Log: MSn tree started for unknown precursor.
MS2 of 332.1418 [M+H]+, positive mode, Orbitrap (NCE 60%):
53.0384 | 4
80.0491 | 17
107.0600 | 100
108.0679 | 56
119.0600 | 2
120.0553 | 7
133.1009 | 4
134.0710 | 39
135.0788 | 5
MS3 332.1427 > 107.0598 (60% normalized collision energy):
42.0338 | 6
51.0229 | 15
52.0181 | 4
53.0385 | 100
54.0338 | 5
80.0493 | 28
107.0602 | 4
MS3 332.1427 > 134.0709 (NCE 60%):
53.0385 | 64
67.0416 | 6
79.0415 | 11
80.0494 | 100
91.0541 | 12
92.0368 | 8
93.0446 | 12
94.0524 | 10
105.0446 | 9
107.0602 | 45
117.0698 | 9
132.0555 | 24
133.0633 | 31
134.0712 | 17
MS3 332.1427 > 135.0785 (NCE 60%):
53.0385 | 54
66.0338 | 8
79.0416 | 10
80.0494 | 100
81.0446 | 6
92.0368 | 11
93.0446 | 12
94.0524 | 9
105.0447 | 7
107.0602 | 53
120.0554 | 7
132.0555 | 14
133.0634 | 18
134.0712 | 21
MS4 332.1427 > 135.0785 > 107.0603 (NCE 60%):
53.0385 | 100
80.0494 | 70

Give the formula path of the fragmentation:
C17H22N3O2S+ -(C11H15NO2S)-> C6H7N2+
C17H22N3O2S+ -(C10H14O2S)-> C7H8N3+
C17H22N3O2S+ -(C10H13O2S)-> C7H9N3+ -(CH2N)-> C6H7N2+
FORMULA: C17H21N3O2S
SMILES: Cc1cc(C)c(C)c(S(=O)(=O)N2CCc3ncncc3C2)c1C
